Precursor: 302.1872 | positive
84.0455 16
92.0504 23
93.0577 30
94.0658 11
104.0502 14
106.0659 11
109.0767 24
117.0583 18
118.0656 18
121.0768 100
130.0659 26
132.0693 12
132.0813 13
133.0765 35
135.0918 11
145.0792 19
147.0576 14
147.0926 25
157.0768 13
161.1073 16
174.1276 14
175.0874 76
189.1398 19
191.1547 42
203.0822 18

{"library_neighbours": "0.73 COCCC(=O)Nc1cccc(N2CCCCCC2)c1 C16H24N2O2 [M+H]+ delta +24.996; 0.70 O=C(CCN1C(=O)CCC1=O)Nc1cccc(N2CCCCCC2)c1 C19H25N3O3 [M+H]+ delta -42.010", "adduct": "[M+H]+", "neutral_mass": "301.1790", "candidate_formulas": "C10H23N9S (+0.7 ppm), C9H25ClFN7O (+2.0 ppm), C17H23N3O2 (+3.0 ppm), C14H27ClF3N (+5.0 ppm), C12H24ClN7 (+5.8 ppm); 16 CHNOPSFCl formulas within 10 ppm", "formula": "C17H23N3O2", "smiles": "O=C1CC(C(=O)Nc2cccc(N3CCCCCC3)c2)CN1", "instrument": "Bruker timsTOF Pro 2", "collision_energy": "60 eV", "ccs": "181.3"}
